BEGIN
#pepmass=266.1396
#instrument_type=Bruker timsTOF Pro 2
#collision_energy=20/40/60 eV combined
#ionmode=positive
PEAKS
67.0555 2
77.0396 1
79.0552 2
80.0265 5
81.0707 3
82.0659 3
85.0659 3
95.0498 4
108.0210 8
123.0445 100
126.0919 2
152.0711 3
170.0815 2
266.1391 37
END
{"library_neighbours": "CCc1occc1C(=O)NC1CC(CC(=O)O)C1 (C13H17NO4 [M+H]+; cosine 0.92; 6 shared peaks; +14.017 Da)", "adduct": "[M+H]+", "neutral_mass": "265.1314", "formula": "C14H19NO4", "smiles": "C1CN(C(=O)c2ccoc2CC)CCC1CC(=O)O"}
